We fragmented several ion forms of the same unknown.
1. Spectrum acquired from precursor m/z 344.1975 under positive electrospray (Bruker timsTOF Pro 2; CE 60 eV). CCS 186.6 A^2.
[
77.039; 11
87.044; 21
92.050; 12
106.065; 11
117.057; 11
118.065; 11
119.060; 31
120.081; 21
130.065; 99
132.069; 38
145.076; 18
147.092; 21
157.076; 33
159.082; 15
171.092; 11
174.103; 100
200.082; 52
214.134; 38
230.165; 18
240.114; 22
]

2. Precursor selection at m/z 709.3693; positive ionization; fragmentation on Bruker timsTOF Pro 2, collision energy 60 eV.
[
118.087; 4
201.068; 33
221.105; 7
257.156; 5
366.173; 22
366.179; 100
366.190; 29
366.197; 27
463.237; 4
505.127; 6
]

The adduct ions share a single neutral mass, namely 343.1902 from 344.1975 as [M+H]+, 343.1900 from 709.3693 as [2M+Na]+.
formula	C19H25N3O3
fragments	from the [2M+Na]+ precursor, 366.179 C19H25N3NaO3+, 221.105 C13H14N2Na+
smiles	Cc1c(C(C)(C)C)nn(-c2ccccc2)c1NC(=O)C1COCCO1
name	N-(3-tert-butyl-4-methyl-1-phenyl-1H-pyrazol-5-yl)-1,4-dioxane-2-carboxamide
